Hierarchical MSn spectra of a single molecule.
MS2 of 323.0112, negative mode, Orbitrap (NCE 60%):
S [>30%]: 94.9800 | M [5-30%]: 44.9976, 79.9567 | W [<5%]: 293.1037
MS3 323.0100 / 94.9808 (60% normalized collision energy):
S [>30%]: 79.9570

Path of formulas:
C7H15O10S2-, minus C6H12O7S gives CH3O3S-
adduct	[M+HCOO]-
formula	C6H14O8S2
name	Treosulfan
smiles	CS(=O)(=O)OCC(O)C(O)COS(C)(=O)=O
